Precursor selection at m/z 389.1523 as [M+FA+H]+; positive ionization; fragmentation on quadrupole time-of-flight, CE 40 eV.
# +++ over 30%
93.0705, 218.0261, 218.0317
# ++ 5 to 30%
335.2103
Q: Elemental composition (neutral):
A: C19H22N2O2S
Q: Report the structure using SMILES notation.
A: O=C(O)c1ccc(-c2nc(CN3CCCC4(CC3)CC4)cs2)cc1
